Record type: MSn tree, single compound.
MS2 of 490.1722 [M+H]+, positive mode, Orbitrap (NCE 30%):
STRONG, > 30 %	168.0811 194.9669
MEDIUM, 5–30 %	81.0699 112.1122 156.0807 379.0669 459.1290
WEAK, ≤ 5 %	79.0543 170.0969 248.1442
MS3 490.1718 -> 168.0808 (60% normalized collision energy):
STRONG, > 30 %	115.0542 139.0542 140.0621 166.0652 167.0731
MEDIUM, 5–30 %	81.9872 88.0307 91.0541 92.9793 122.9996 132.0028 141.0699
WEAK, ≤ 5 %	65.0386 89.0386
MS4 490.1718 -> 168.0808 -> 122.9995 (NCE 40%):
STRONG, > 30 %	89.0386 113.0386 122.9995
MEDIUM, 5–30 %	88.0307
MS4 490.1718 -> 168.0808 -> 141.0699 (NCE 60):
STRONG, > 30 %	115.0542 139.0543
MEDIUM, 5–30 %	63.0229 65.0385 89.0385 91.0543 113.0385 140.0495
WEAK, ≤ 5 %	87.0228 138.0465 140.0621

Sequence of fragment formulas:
C28H29ClN3OS+ -(C16H19ClN2OS)-> C12H10N+ -(CHN)-> C11H9+
formula	C28H28ClN3OS
class	Organoheterocyclic compounds > Pyridines and derivatives > Phenylpyridines
smiles	CNC1CCC(N(Cc2cccc(-c3ccncc3)c2)C(=O)c2sc3ccccc3c2Cl)CC1
